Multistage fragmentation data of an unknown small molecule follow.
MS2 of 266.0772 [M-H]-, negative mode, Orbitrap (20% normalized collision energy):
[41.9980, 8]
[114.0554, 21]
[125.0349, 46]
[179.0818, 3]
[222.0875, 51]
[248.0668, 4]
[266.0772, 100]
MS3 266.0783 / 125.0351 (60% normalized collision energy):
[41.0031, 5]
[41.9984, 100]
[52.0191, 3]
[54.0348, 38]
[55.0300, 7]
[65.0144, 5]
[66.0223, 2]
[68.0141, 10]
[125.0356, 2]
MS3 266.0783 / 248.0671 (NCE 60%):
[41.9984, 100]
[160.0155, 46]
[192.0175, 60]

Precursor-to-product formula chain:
C11H12N3O5-, minus C6H7NO3 gives C5H5N2O2-
C11H12N3O5-, minus H2O gives C11H10N3O4-
1. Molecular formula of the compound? C11H13N3O5
2. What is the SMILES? Cn1c(=O)[nH]cc(C(=O)N2CCCC2C(=O)O)c1=O
